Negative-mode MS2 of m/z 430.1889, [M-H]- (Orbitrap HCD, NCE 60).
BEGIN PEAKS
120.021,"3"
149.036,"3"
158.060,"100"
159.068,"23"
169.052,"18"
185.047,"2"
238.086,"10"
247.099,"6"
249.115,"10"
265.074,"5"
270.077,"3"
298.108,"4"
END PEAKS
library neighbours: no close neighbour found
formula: C24H25N5O3
fragments: 265.074 C14H9N4O2-
smiles: COCCNC(=O)Cc1c(C)n(Cc2ccccc2)c2nc(-c3ccccc3)nn2c1=O
name: 2-{4-BENZYL-5-METHYL-7-OXO-2-PHENYL-4H,7H-[1,2,4]TRIAZOLO[1,5-A]PYRIMIDIN-6-YL}-N-(2-METHOXYETHYL)ACETAMIDE
